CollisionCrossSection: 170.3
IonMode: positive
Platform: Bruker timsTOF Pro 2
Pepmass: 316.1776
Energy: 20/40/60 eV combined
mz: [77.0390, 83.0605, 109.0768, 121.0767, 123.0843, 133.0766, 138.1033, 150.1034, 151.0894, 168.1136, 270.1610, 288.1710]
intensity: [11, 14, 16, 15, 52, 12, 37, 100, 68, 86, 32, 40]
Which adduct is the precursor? [M+H]+
What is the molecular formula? C16H21N5O2
What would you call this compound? rac-3-[3-(but-3-yn-1-yl)-3H-diazirin-3-yl]-N-[(2R,3R)-2-(1-methyl-1H-imidazol-2-yl)oxolan-3-yl]propanamide
Report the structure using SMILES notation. C#CCCC1(CCC(=O)NC2CCOC2c2nccn2C)N=N1
